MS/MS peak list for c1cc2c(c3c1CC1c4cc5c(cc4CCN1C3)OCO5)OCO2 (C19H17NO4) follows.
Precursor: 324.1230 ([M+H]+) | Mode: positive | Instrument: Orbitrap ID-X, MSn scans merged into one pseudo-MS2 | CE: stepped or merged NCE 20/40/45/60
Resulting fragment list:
INTENSE: 65.0385, 91.0541, 149.0596, 176.0706, 324.1228
MODERATE: 116.0493, 117.0572, 118.0650, 119.0490, 161.0470, 174.0550
FAINT: 103.0541, 146.0599, 159.0440
